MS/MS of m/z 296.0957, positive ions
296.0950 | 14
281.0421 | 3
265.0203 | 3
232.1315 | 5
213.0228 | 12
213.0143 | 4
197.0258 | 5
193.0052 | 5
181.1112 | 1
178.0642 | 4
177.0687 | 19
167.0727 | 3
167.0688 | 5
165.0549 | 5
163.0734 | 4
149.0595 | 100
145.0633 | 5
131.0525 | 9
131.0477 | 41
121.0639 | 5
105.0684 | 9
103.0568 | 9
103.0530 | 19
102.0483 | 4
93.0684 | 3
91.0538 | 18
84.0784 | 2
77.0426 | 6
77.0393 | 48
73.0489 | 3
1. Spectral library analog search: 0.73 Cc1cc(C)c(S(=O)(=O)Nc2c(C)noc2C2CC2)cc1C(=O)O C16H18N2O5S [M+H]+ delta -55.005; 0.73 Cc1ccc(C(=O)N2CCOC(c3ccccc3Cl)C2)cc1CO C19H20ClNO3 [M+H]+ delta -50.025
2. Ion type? [M+H-H2O]+
3. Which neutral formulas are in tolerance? C14H19NO5S (+1.9 ppm), C8H20N5O4PS (+5.2 ppm), C10H10F3N9 (-6.8 ppm), C20H12FN3 (-8.1 ppm), C18H19NS2 (+9.9 ppm); 45 CHNOPSFCl formulas within 10 ppm
4. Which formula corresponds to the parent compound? C14H19NO5S
5. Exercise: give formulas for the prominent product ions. 149.0595 C9H9O2+, 131.0477 C9H7O+, 103.0530 C8H7+, 91.0538 C7H7+, 77.0393 C6H5+
6. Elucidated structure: O=S(=O)(c1cc(C(=O)O)c(C)cc1C)N1CC(O)(CC)C1
7. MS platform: Bruker timsTOF Pro 2
8. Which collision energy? 20/40/60 eV combined
9. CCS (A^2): 166.1
